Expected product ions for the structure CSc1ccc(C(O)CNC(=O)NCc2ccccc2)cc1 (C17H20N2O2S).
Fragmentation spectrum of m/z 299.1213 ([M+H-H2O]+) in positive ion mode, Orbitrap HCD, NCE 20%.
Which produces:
• 166.068 → 1.000 <C9H12NS+>;
• 91.054 → 0.235 <C7H7+>;
• 119.073 → 0.075 <C8H9N+>;
• 299.122 → 0.028 <C17H19N2OS+>
